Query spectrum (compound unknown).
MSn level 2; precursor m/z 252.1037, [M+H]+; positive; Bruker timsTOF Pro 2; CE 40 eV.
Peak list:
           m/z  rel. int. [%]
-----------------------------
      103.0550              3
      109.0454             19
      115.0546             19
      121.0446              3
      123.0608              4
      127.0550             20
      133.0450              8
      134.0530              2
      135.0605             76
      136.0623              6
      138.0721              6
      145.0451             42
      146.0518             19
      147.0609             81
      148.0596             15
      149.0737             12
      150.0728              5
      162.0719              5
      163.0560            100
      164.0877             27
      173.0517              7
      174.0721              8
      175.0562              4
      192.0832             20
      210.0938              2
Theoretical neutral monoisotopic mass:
251.0958
Q: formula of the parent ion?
C13H15FNO3+
Identify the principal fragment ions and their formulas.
163.0560 C10H8FO+, 147.0609 C10H8F+, 135.0605 C9H8F+
Loss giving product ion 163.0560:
C3H7NO2
Neutral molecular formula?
C13H14FNO3
Annotated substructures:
carboxylic acid, amide, benzene ring, pyrrolidine, aryl fluoride
Molecular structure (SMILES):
CC(=O)N1CC(C(=O)O)C(c2cccc(F)c2)C1
